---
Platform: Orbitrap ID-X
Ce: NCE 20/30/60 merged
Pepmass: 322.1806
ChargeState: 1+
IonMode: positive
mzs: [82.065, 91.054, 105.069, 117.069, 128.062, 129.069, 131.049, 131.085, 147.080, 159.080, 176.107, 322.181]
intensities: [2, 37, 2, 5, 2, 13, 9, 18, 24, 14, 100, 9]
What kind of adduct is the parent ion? [M+H]+. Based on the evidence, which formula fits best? C21H23NO2. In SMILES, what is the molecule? O=C(CCCc1ccccc1)NCCCc1cc2ccccc2o1.
